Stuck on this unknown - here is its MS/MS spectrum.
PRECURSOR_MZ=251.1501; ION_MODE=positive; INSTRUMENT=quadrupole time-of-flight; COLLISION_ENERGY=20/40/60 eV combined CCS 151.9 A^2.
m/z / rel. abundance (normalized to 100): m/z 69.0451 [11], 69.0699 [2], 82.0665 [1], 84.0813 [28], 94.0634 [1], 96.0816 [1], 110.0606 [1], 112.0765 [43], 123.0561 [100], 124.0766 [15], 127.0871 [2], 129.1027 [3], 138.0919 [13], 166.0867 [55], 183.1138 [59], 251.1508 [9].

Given [M+H]+, one obtains M = 251.1501 - 1.0073 = 250.1428 Da.
Searched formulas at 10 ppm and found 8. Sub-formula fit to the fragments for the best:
C12H18N4O2 -0.6 ppm, 99%
C7H19ClN8 +2.8 ppm, 59%
C9H19FN4O3 -5.2 ppm, 27%
A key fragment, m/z 112.0765, matches C6H10NO+ derived from C12H18N4O2 and has no counterpart in C7H19ClN8.
Given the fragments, C12H18N4O2 is the most plausible formula (-0.6 ppm; RDBE 6).
Peak-by-peak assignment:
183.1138 C9H15N2O2+, loss of C3H4N2
166.0867 C9H12NO2+, loss of C3H7N3
138.0919 C8H12NO+, loss of C4H7N3O
129.1027 C6H13N2O+, loss of C6H6N2O
124.0766 C7H10NO+, loss of C5H9N3O
123.0561 C6H7N2O+, loss of C6H12N2O
112.0765 C6H10NO+, loss of C6H9N3O
84.0813 C5H10N+, loss of C7H9N3O2; tetrahydropyridinium (piperidine type)
69.0451 C3H5N2+, loss of C9H14N2O2
Substructures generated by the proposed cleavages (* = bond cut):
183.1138 *CCC(=O)N1CCCC(C(N)=O)C1
166.0867 *CCC(=O)N1CCCC(C(*)=O)C1
138.0919 *CCC(=O)N1CCCC(*)C1
129.1027 *N1CCCC(C(N)=O)C1
The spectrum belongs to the C12H18N4O2 compound NC(=O)C1CCCN(C(=O)CCn2cccn2)C1.
